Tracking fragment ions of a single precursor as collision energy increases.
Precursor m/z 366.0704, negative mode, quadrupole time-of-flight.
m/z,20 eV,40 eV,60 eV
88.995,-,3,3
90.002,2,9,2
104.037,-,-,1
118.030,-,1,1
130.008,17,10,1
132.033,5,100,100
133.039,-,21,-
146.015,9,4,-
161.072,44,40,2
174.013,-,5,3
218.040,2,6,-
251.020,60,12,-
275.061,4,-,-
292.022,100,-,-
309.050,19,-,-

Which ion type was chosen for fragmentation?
[M-H]-
Interpreted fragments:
309.050 C12H13N4O2S2-, 292.022 C12H10N3O2S2-
What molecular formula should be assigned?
C14H17N5O3S2
Top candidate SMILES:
CCOc1ccccc1Nc1nnc(SCC(=O)NC(=O)NC)s1
